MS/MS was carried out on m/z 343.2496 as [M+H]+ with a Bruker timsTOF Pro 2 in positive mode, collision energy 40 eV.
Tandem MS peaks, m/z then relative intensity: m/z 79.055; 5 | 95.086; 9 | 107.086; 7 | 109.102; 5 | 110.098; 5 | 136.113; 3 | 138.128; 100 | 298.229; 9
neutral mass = 342.2420
precursor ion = C20H31N4O+
fragments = 298.229 C19H28N3+; 138.128 C9H16N+; 110.098 C7H12N+; 109.102 C8H13+; 107.086 C8H11+; 95.086 C7H11+; 79.055 C6H7+
neutral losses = CH3NO (formamide (or NH3 + CO)) to 298.229
formula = C20H30N4O
rdbe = 8
groups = amide; tertiary amine; aniline nitrogen; benzene ring; piperidine
smiles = CN1CCC(Nc2ccc3c(c2)CN(CC(N)=O)CC3)C2CCCC21
name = 2-[7-({1-methyl-octahydro-1H-cyclopenta[b]pyridin-4-yl}amino)-1,2,3,4-tetrahydroisoquinolin-2-yl]acetamide
